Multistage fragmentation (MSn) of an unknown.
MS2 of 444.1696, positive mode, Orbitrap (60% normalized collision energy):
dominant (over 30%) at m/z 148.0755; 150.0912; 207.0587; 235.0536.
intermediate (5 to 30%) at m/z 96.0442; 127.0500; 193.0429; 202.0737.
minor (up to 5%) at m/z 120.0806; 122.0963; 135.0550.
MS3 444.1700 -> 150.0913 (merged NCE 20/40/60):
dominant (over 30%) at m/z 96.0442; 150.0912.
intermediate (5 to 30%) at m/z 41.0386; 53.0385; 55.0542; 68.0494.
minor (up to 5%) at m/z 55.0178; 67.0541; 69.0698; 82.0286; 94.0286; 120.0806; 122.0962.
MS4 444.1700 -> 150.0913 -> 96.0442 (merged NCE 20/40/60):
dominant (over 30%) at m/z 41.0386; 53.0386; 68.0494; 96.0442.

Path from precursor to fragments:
C21H26N5O4S+ -(C12H14N4O3S)-> C9H12NO+ -(C4H6)-> C5H6NO+
Adduct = [M+H]+
Formula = C21H25N5O4S
Smiles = COc1cnc(OC2CCN(C(=O)CC3CSc4nc5c(c(=O)n43)CCC5)CC2)nc1
